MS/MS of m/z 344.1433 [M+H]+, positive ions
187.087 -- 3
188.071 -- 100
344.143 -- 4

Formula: C18H21N3O2S
Precursor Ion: C18H22N3O2S+
Fragments: 188.071 C11H10NO2+, 187.087 C11H11N2O+
Groups: amide; lactam; benzene ring; thiazole
Smiles: CCC(NC(=O)c1ccccc1N1CCCC1=O)c1nc(C)cs1
Instrument: Bruker timsTOF Pro 2
Collision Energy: 20 eV
Ccs: 175.4
